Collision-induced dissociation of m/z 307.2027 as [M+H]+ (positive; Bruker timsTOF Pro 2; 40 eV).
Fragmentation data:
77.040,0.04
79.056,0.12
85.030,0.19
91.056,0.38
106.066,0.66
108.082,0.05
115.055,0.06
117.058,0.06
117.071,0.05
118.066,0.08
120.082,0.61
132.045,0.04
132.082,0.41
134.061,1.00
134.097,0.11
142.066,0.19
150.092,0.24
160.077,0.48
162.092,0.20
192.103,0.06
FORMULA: C17H26N2O3
SMILES: N1(Cc2cccc(NC(=O)CCOC)c2)CC(C)OC(C)C1
